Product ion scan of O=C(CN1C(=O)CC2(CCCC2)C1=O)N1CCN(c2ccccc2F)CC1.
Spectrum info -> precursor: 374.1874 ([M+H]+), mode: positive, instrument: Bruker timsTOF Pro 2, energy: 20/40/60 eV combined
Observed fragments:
strong (>30%): 374.1886 181.1144
medium (5-30%): 166.0872 138.0812 95.0865 81.0711 109.0658
weak (<5%): 331.1468 194.0822 263.1396 93.0706
